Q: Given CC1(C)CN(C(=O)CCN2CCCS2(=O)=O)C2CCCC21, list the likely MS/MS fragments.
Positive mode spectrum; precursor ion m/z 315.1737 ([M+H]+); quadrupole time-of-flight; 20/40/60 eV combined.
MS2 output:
81.070 6 [C6H9+]; 109.102 5 [C8H13+]; 134.028 58 [C4H8NO2S+]; 140.144 21 [C9H18N+]; 176.038 8 [C6H10NO3S+]; 194.155 16 [C12H20NO+]; 205.065 8; 315.174 100 [C15H27N2O3S+]
Ion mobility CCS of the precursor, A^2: 171.1
